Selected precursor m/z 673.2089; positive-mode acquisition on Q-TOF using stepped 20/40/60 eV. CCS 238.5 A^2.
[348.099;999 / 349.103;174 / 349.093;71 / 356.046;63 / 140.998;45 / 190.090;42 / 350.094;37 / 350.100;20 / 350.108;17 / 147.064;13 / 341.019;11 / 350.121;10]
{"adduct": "[2M+Na]+", "formula": "C14H19N3O4S", "fragments": "348.099 C14H19N3NaO4S+, 190.090 C8H16NO2S+, 140.998 C4H6NaO2S+", "smiles": "CCCN(Cc1nc(-c2ccoc2)no1)C1CCS(=O)(=O)C1"}
